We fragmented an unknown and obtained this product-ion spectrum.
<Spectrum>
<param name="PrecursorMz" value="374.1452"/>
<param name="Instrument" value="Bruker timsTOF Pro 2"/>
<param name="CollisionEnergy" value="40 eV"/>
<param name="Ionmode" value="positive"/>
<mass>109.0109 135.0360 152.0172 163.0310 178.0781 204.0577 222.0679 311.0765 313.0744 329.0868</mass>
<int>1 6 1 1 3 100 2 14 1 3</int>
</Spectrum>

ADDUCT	[M+H]+
NEUTRAL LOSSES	C2H7N (dimethylamine or ethylamine) to 329.0868
FORMULA	C18H20FN5OS
SMILES	Cc1nc(C(=O)NCC(c2cccs2)N(C)C)nn1-c1ccc(F)cc1
